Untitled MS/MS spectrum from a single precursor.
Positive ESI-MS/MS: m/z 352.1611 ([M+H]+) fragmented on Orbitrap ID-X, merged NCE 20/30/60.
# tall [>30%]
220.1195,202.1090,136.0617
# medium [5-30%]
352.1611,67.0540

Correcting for [M+H]+, the parent compound comes out at 352.1611 - 1.0073 = 351.1538 Da.
24 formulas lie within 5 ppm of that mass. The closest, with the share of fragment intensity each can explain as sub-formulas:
C15H21N5O5 -1.3 ppm, 100%
C16H22FN5OS +2.6 ppm, 100%
C16H25N5S2 -3.7 ppm, 100%
Fragment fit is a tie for C15H21N5O5 and C16H25N5S2. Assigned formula C15H21N5O5 (-1.3 ppm, RDBE 8).
Peak-by-peak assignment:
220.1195 C10H14N5O+, loss of an anhydropentose (C5H8O4)
202.1090 C10H12N5+, loss of C5H10O5
136.0617 C5H6N5+, loss of C10H16O5; protonated adenine
67.0540 C5H7+, loss of C10H15N5O5
Is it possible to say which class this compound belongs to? Purine nucleosides
Which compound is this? N-2-Hydroxycyclopentyladenosine, C15H21N5O5, SMILES OCC1OC(n2cnc3c(NC4CCCC4O)ncnc32)C(O)C1O.
